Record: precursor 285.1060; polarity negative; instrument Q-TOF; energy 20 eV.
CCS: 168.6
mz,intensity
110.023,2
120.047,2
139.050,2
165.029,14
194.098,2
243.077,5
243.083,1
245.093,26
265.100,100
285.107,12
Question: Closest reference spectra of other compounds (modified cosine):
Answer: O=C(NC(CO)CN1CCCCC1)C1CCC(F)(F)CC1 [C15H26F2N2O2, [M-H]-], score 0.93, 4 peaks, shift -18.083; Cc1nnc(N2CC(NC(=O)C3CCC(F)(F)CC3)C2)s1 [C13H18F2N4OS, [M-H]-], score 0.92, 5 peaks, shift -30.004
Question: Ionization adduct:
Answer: [M-H]-
Question: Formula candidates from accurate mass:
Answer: C13H16F2N2O3 (+1.3 ppm), C17H19O2P (+3.5 ppm), C16H15FN2O2 (+5.3 ppm), C8H19FN4O4S (+7.6 ppm); 31 CHNOPSFCl formulas within 10 ppm
Question: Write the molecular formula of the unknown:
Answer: C13H16F2N2O3
Question: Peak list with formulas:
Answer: 265.100 C13H14FN2O3-, 245.093 C13H13N2O3-, 165.029 C7H5N2O3-
Question: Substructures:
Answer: amide, furan
Question: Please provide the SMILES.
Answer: NC(=O)c1ccc(CNC(=O)C2CCCC(F)(F)C2)o1
